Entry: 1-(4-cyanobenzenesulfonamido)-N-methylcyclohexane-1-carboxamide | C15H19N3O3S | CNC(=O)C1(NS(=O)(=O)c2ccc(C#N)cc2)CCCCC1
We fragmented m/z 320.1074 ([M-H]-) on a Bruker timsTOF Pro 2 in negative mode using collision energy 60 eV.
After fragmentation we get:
mass	Abund	ion
102.0357	0.208	C7H4N-
115.0298	0.024
116.0388	0.046
116.0512	0.088
117.0464	1.000
118.0313	0.072
131.0621	0.051
169.0767	0.040
